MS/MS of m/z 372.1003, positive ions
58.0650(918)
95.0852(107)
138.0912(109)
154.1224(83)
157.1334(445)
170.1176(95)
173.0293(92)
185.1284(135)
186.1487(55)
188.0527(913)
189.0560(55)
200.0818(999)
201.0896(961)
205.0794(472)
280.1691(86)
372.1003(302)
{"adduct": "[M+H]+", "candidate_formulas": "C19H10FN7O (-0.2 ppm), C13H18ClN7O2S (-0.3 ppm), C18H17N3O4S (-2.6 ppm), C11H22F4NO4PS (-3.5 ppm), C10H15F6N3O5 (+3.9 ppm); 62 CHNOPSFCl formulas within 5 ppm", "formula": "C18H17N3O4S", "fragments": "200.0818 C11H10N3O+", "groups": "phenol, methoxy, aniline nitrogen, sulfonamide, benzene ring, pyridine", "smiles": "COc1ccc(S(=O)(=O)Nc2cccnc2Nc2ccc(O)cc2)cc1", "instrument": "Orbitrap ID-X", "collision_energy": "stepped or merged NCE 20/30/60"}
